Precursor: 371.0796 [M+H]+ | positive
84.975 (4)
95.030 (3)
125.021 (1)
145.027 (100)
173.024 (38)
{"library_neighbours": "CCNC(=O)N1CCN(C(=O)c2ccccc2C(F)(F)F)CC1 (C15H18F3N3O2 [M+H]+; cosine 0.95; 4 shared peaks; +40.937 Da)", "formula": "C15H13F3N4O2S", "smiles": "O=C(c1ccc(C(F)(F)F)cc1)N1CCN(C(=O)c2cnns2)CC1", "instrument": "Bruker timsTOF Pro 2", "collision_energy": "60 eV", "ccs": "187.8"}
